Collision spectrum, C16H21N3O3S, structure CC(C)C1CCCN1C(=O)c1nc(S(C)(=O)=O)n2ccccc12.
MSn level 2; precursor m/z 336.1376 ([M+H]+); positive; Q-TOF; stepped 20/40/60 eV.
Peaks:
> 30 %: [223.018 [C9H7N2O3S+]]
5–30 %: [104.038; 116.038 [C7H4N2+]; 117.045 [C7H5N2+]; 144.032 [C8H4N2O+]; 145.040 [C8H5N2O+]; 225.015; 336.138 [C16H22N3O3S+]]
≤ 5 %: [78.985 [CH3O2S+]; 90.034; 105.045]
CCS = 178.1
